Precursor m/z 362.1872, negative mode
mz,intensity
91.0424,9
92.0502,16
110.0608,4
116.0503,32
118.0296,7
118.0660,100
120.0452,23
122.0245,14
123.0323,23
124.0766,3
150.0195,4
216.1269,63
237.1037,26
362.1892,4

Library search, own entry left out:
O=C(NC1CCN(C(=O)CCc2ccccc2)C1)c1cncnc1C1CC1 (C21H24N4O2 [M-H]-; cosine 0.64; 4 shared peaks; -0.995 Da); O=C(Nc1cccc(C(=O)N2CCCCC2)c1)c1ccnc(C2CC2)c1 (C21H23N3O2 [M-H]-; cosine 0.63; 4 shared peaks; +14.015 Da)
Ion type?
[M-H]-
Neutral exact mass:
363.1947
Candidate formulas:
C22H25N3O2 (-0.6 ppm), C17H26ClN7 (+1.8 ppm), C10H28F2N7O3P (-4.0 ppm); 21 CHNOPSFCl formulas within 5 ppm
Neutral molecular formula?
C22H25N3O2
Interpreted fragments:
237.1037 C15H13N2O-, 216.1269 C13H16N2O-, 120.0452 C7H6NO-, 118.0660 C8H8N-, 118.0296 C7H4NO-, 116.0503 C8H6N-, 92.0502 C6H6N-, 91.0424 C6H5N-
Q: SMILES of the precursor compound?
O=C(CCC1CCNC1)Nc1ccc(C(=O)N2CCc3ccccc32)cc1
Instrument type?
Orbitrap ID-X
CE:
NCE 60
